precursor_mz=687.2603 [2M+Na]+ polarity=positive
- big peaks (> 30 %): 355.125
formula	C15H19F3N2O3
precursor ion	C30H38F6N4NaO6+
instrument	Bruker timsTOF Pro 2
collision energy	40 eV
ccs	244.4
